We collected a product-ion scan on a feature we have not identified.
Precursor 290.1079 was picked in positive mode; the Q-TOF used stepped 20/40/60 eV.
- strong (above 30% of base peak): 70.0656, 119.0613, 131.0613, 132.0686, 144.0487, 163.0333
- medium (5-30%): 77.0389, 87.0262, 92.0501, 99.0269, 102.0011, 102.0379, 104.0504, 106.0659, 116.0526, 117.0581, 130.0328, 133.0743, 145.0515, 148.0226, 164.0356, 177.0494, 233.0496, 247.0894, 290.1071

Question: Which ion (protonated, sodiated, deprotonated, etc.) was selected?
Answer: [M+H]+
Question: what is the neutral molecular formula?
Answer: C13H15N5OS
Question: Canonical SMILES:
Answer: C=CCNC(=O)CSCc1nnnn1-c1ccccc1
